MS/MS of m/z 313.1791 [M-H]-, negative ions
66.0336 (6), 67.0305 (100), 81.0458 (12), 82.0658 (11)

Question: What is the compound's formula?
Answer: C16H22N6O
Question: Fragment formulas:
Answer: 67.0305 C3H3N2-
Question: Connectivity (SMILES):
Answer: CC(C)n1nccc1C(=O)NCc1nnc(C2CC2)n1C1CC1
Question: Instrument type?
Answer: Bruker timsTOF Pro 2
Question: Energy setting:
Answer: 60 eV
Question: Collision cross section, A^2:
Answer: 181.0
